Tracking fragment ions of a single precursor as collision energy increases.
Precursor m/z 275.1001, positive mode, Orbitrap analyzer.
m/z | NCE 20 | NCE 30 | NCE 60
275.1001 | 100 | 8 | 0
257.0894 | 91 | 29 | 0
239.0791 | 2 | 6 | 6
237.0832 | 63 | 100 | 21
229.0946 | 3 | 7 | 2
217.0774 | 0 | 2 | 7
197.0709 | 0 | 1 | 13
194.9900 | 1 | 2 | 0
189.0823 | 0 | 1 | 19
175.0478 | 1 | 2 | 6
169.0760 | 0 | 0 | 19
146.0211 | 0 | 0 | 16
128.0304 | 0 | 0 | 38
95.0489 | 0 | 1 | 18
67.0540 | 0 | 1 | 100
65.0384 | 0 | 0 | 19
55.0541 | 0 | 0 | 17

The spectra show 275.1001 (C12H14F3N2O2+) as the strongest signal at low energy, with 67.0540 (C5H7+) taking its place at high energy.
adduct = [M+H]+
fragments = 257.0894 C12H12F3N2O+; 237.0832 C12H11F2N2O+; 189.0823 C11H10FN2+; 169.0760 C11H9N2+; 146.0211 C6H3F3N+; 128.0304 C6H4F2N+; 95.0489 C6H7O+; 67.0540 C5H7+
formula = C12H13F3N2O2
smiles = CC1CN(c2ncccc2C(F)(F)F)CC1C(=O)O
